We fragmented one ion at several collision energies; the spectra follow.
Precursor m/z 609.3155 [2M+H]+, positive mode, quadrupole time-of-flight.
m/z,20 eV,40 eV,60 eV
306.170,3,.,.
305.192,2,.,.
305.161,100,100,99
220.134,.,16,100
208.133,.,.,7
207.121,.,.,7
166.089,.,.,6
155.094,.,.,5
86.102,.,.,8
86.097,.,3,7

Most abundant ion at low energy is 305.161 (C15H21N4O3+); at high energy it is 220.134 (C13H18NO2+).
Question: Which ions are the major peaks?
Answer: 305.161 C15H21N4O3+, 220.134 C13H18NO2+
Question: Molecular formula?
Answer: C15H20N4O3
Question: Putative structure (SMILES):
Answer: C(C1COc2ccccc2O1)N(CCC)Cc1nc(=O)[nH][nH]1
